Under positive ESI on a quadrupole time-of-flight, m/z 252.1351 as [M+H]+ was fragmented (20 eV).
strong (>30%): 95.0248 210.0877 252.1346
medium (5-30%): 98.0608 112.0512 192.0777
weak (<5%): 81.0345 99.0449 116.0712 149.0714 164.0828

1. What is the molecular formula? C12H17N3O3
2. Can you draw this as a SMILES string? c1cnn(CCC)c1C(=O)NC1CC(C(=O)O)C1
